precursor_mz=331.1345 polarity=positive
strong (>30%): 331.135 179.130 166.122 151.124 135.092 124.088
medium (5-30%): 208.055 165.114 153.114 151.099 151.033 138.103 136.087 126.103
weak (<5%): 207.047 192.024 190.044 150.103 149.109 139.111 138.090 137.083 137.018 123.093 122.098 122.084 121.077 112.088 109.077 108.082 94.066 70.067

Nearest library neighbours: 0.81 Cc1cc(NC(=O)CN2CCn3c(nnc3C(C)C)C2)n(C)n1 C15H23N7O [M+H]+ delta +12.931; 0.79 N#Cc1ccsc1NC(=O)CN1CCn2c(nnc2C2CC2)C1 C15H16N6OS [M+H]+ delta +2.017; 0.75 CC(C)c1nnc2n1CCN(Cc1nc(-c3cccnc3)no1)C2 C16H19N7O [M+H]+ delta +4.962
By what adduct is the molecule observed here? [M+H]+
Possible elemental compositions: C13H23N4O2PS (-2.2 ppm), C15H18N6OS (+2.9 ppm), C14H28ClFOS2 (+5.5 ppm); 62 CHNOPSFCl formulas within 10 ppm
Which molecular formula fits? C15H18N6OS
Exercise: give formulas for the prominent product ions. 179.130 C9H15N4+, 165.114 C8H13N4+, 151.099 C7H11N4+, 135.092 C8H11N2+, 124.088 C6H10N3+
Give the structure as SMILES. CC(C)c1nnc2n1CCN(CC(=O)Nc1sccc1C#N)C2
MS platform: Bruker timsTOF Pro 2
CE: 40 eV
Collision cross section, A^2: 174.3
